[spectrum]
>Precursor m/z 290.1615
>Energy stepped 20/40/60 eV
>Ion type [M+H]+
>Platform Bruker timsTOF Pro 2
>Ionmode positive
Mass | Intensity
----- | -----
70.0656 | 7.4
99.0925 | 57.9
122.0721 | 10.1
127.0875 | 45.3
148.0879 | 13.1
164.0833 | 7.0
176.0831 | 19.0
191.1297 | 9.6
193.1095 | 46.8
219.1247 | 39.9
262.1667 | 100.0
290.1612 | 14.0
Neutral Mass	289.1539
Candidate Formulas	C14H19N5O2 (+1.2 ppm), C9H20ClN9 (+4.2 ppm), C13H24ClN3O2 (-5.1 ppm), C9H19F4N5O (+5.7 ppm); 12 CHNOPSFCl formulas within 10 ppm
Formula	C14H19N5O2
Fragments	262.1667 C13H20N5O+; 219.1247 C11H15N4O+; 193.1095 C9H13N4O+; 127.0875 C6H11N2O+; 99.0925 C5H11N2+
Groups	lactam, tertiary amine, piperazine, pyrazole
Smiles	Cc1c(-c2cc(CN3CCNC(=O)C3C)on2)cnn1C
Name	4-{[3-(1,5-dimethyl-1H-pyrazol-4-yl)-1,2-oxazol-5-yl]methyl}-3-methylpiperazin-2-one
